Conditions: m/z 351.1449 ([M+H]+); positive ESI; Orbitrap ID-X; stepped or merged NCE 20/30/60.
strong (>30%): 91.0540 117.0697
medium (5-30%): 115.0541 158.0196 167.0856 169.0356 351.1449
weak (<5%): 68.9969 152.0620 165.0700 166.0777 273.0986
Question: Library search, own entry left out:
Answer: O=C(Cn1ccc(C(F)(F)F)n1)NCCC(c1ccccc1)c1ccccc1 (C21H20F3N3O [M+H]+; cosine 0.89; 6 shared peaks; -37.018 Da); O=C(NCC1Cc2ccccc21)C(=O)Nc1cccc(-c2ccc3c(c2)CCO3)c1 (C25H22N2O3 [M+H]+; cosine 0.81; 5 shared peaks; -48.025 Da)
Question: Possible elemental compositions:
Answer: C19H18N4O3 (-0.8 ppm), C16H22ClF3N2O (+1.0 ppm), C14H19ClN8O (+1.7 ppm), C14H27ClN4S2 (+3.0 ppm); 37 CHNOPSFCl formulas within 5 ppm
Question: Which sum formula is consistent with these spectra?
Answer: C19H18N4O3
Question: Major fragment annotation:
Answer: 273.0986 C13H13N4O3+, 169.0356 C5H5N4O3+, 167.0856 C13H11+, 165.0700 C13H9+, 117.0697 C9H9+, 115.0541 C9H7+, 91.0540 C7H7+
Question: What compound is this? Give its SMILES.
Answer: c1(=O)[nH]c(=O)[nH]nc1C(=O)NCCC(c1ccccc1)c1ccccc1
